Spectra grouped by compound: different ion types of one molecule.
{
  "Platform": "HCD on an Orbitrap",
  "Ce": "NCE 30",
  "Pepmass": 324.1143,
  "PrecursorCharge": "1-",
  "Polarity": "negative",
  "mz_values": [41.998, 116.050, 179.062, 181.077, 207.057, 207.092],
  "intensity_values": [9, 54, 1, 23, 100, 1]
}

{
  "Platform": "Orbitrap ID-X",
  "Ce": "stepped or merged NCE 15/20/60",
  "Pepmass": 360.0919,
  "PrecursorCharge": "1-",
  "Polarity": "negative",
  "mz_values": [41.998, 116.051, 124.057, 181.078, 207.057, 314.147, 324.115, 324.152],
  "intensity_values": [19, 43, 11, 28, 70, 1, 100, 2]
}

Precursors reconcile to 325.1216 from 324.1143 as [M-H]-, 325.1225 from 360.0919 as [M+Cl]-.
Q: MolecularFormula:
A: C18H16FN3O2
Q: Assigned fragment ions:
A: from the [M-H]- precursor, 116.050 C8H6N-; 41.998 CNO-
Q: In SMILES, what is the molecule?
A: Cc1ccc(NC(=O)CNC(=O)c2c[nH]c3ccccc23)cc1F
